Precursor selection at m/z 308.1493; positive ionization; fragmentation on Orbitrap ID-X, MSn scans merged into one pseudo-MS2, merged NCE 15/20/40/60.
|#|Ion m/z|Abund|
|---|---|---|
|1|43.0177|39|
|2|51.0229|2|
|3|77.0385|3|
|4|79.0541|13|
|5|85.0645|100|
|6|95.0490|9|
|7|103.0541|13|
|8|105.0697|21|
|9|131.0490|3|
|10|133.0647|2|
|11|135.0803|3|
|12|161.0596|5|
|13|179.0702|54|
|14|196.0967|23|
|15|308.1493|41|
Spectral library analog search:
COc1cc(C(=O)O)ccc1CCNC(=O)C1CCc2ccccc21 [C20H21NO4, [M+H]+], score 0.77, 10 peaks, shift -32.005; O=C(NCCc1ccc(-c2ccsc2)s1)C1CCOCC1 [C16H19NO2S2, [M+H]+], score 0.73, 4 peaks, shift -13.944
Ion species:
[M+H]+
Write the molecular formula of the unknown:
C16H21NO5
Exercise: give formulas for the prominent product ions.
196.0967 C10H14NO3+, 179.0702 C10H11O3+, 105.0697 C8H9+, 85.0645 C5H9O+, 43.0177 C2H3O+
What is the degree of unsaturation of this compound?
7
Functional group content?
carboxylic acid; amide; methoxy; benzene ring
Give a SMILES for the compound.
O1CCCC1(C)C(=O)NCCc1ccc(C(=O)O)cc1OC
